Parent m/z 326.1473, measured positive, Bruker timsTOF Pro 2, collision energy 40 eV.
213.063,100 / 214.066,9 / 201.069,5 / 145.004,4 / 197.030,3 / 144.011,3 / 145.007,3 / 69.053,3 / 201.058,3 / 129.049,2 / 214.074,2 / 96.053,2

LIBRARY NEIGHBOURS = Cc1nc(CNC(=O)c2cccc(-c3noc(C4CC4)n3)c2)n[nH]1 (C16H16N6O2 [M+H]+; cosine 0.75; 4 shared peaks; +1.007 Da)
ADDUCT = [M+H-CH3OH]+
NEUTRAL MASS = 357.1664
FORMULA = C17H22F3N3O2
PRECURSOR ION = C16H19F3N3O+
FRAGMENTS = 213.063 C10H8F3N2+, 197.030 C9H4F3N2+
NAME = [(4-methoxyoxan-4-yl)methyl]({[1-methyl-5-(trifluoromethyl)-1H-1,3-benzodiazol-2-yl]methyl})amine
SMILES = c1(CNCC2(OC)CCOCC2)nc2cc(C(F)(F)F)ccc2n1C
